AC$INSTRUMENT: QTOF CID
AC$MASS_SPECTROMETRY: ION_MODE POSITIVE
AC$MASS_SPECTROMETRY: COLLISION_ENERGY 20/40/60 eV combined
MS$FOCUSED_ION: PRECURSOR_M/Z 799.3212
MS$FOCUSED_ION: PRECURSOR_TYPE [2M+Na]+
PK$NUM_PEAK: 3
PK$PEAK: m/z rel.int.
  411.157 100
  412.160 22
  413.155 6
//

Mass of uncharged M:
388.1666
What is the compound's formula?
C20H25ClN4O2
